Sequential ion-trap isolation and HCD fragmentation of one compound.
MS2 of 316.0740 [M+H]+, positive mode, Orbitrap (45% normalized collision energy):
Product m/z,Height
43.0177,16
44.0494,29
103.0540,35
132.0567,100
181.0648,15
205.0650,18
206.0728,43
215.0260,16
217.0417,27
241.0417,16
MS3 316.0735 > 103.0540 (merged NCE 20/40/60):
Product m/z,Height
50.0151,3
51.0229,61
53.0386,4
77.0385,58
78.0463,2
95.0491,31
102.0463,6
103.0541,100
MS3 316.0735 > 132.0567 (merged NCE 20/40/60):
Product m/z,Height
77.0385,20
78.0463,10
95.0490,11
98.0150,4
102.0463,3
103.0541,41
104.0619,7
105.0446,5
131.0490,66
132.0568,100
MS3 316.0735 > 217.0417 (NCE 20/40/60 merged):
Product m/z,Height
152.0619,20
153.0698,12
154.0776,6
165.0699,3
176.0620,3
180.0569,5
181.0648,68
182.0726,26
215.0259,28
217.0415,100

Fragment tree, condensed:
C17H15ClNO3+ -(C9H8ClNO3)-> C8H7+
C17H15ClNO3+ -(C4H5NO2)-> C13H10ClO+
Q: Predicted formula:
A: C17H14ClNO3
Q: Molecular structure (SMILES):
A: CN1CC(O)=C(c2ccccc2Oc2ccc(Cl)cc2)C1=O
